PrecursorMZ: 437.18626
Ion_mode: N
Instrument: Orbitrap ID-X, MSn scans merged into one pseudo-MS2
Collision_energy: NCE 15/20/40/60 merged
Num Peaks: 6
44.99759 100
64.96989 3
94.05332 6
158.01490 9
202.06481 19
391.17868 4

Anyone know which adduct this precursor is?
[M+HCOO]-
What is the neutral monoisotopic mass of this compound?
392.1882
Candidate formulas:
C19H28N4O3S (-0.4 ppm), C19H34ClO4P (-0.7 ppm), C17H22F2N8O (-1.0 ppm), C16H26F6N2O2 (-4.6 ppm); 41 CHNOPSFCl formulas within 5 ppm
Provide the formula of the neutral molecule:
C19H28N4O3S
Parent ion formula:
C20H29N4O5S-
How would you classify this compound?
Benzene and substituted derivatives / Benzoic acids and derivatives
Annotated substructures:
amide, sulfonamide, benzene ring, pyrazole
Any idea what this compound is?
N-(BUTAN-2-YL)-4-{[4-(DIMETHYLSULFAMOYL)-3,5-DIMETHYL-1H-PYRAZOL-1-YL]METHYL}BENZAMIDE
Structure, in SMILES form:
CCC(C)NC(=O)c1ccc(Cn2nc(C)c(S(=O)(=O)N(C)C)c2C)cc1
